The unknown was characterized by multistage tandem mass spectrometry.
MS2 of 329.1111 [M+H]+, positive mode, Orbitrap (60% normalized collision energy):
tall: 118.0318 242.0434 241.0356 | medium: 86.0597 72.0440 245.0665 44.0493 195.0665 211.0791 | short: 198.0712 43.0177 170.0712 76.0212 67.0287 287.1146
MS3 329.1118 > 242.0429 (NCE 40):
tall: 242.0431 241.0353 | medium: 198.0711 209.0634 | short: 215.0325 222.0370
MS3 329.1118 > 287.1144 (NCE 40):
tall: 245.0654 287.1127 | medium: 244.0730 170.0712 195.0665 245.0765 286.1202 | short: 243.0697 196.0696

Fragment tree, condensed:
C18H18FN2OS+ -(C4H9NO)-> C14H9FNS+
C18H18FN2OS+ -(CNO)-> C17H18FNS+
1. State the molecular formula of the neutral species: C18H17FN2OS
2. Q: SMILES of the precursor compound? CC(=O)NCCSc1c(-c2ccc(F)cc2)[nH]c2ccccc12
